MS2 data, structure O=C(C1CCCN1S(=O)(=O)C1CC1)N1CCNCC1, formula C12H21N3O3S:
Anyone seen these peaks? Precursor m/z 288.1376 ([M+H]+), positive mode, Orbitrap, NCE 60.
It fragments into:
ABUNDANT [>30%]: 70.065 [C4H8N+], 41.039 [C3H5+], 174.058 [C7H12NO2S+], 110.096 [C7H12N+]. LESS ABUNDANT [5-30%]: 68.049 [C4H6N+], 87.092 [C4H11N2+]. LOW ABUNDANCE [<5%]: 105.000 [C3H5O2S+], 108.081 [C7H10N+], 85.076 [C4H9N2+], 82.065 [C5H8N+].
